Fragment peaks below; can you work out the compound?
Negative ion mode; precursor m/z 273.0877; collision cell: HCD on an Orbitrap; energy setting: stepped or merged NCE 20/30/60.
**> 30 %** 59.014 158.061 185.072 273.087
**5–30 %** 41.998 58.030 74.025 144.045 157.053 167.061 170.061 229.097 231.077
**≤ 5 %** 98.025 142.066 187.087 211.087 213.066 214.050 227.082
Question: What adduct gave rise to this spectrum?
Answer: [M-H]-
Question: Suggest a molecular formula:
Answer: C14H14N2O4
Question: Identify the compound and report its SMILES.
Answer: CC(=O)NC(Cc1c[nH]c2ccccc(=O)c12)C(=O)O
